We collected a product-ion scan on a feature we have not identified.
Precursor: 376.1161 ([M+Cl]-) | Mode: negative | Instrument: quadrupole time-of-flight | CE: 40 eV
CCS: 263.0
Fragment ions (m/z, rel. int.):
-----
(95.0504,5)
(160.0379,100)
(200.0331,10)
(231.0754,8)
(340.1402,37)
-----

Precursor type [M+Cl]-; M(neutral) = 376.1161 - 34.9694 = 341.1467 Da.
Accurate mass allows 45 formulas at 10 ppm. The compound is C15H18F3N5O (+1.0 ppm, 8 rings plus double bonds).
Major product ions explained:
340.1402 C15H17F3N5O-, loss of hydrogen chloride (ClH)
231.0754 C10H10F3N2O-, loss of C5H8ClN3
200.0331 C9H5F3NO-, loss of C6H13ClN4
160.0379 C7H5F3N-, loss of C8H13ClN4O
Interpreted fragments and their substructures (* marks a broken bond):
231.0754 *N(C)CC(=O)Nc1cccc(C(F)(F)F)c1
200.0331 *CC(=O)Nc1cccc(C(F)(F)F)c1
160.0379 *Nc1cccc(C(F)(F)F)c1
What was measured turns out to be Cc1nnc(CN(C)CC(=O)Nc2cccc(C(F)(F)F)c2)n1C, i.e. C15H18F3N5O.
